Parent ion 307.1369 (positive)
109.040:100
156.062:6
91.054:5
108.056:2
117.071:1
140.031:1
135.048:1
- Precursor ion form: [M+H]+
- Neutral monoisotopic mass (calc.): 306.1292
- Formula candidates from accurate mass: C7H18ClF3N8 (+0.4 ppm), C15H16F2N4O (+1.3 ppm), C12H23ClN4OS (+4.9 ppm), C16H25Cl2F (-6.9 ppm), C17H19FO4 (+9.4 ppm); 35 CHNOPSFCl formulas within 10 ppm
- Deduce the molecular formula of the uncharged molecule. C15H16F2N4O
- Structure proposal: Cc1cc(C(=O)N2CCN(c3cc(F)ccc3F)CC2)[nH]n1
- Instrument: Bruker timsTOF Pro 2
- Which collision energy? 60 eV
- Collision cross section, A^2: 170.3
